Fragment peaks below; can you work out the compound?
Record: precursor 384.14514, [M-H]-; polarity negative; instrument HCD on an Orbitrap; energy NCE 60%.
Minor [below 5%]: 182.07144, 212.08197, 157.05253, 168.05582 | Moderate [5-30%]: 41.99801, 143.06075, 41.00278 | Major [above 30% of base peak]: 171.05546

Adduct [M-H]- -> M = 384.14514 + 1.0073 = 385.1524 Da
My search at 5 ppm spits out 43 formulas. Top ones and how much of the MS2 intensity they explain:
C17H19F4N5O -0.4 ppm, 100%
C14H23N7O4S -2.1 ppm, 100%
C22H19N5O2 -3.8 ppm, 100%
Rather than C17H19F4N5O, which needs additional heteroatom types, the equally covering C22H19N5O2 is selected (-3.8 ppm, RDBE 16).
What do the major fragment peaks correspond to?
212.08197 C12H10N3O-, loss of C10H8N2O
182.07144 C11H8N3-, loss of C11H10N2O2
171.05546 C10H7N2O-, loss of C12H11N3O
143.06075 C9H7N2-, loss of C13H11N3O2
41.99801 CNO-, loss of C21H18N4O; cyanate
41.00278 C2HO-, loss of C20H17N5O
The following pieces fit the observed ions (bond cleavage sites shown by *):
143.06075 *c1cc(-c2ccccc2)n[nH]1
These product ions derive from c1ccc(-c2ccc(=O)n(CCNC(=O)c3cc(-c4ccccc4)n[nH]3)n2)cc1, molecular formula C22H19N5O2.
